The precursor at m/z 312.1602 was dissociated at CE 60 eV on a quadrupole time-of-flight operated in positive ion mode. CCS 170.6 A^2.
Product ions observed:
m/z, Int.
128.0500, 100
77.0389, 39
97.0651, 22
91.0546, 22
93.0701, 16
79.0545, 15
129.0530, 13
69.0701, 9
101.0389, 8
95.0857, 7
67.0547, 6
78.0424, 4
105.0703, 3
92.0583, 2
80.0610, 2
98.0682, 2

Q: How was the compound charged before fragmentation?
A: [M+H]+
Q: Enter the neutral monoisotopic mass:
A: 311.1521
Q: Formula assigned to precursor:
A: C19H22NO3+
Q: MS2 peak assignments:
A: 128.0500 C9H6N+; 97.0651 C6H9O+; 77.0389 C6H5+
Q: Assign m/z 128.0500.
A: C9H6N+
Q: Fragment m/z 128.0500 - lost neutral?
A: C10H16O3
Q: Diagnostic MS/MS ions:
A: 77.0389 = phenyl
Q: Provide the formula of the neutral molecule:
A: C19H21NO3
Q: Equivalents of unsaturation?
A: 10
Q: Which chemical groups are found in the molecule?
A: ester; benzene ring; pyridine
Q: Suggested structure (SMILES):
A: c12ccccc1c(C(=O)OC1C3CCCOC3C1(C)C)ncc2
